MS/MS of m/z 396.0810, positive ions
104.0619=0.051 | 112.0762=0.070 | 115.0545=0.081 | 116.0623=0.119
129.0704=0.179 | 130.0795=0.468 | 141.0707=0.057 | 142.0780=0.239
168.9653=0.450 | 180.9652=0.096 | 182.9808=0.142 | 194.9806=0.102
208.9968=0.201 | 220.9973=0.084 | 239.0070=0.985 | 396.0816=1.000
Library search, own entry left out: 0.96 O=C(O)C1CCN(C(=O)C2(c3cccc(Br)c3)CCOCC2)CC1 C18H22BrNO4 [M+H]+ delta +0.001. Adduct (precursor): [M+H]+. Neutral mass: 395.0732. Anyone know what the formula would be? C18H22BrNO4. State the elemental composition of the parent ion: C18H23BrNO4+. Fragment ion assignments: 239.0070 C11H12BrO+, 208.9968 C10H10Br+, 194.9806 C9H8Br+, 182.9808 C8H8Br+, 168.9653 C7H6Br+, 142.0780 C11H10+, 130.0795 C10H10+, 129.0704 C10H9+. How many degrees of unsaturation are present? 8. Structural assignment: CC1(C(=O)O)CCN(C(=O)C2(c3cccc(Br)c3)CCOCC2)C1. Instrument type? Bruker timsTOF Pro 2. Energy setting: stepped 20/40/60 eV. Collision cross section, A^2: 178.2.
